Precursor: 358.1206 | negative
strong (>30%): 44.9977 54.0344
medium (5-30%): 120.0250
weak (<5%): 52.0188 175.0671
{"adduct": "[M+HCOO]-", "neutral_mass": "313.1227", "candidate_formulas": "C17H16FN3O2 (-0.8 ppm), C8H18F2N7O2P (-1.2 ppm), C9H20FN5O4S (+1.3 ppm), C13H25Cl2NO3 (+4.0 ppm); 21 CHNOPSFCl formulas within 5 ppm", "formula": "C17H16FN3O2", "precursor_ion": "C18H17FN3O4-", "fragments": "175.0671 C10H8FN2-, 54.0344 C3H4N-, 52.0188 C3H2N-", "smiles": "Cn1nc(-c2ccc(F)cc2)cc1C(=O)NCCc1ccoc1", "instrument": "Orbitrap ID-X", "collision_energy": "NCE 60"}
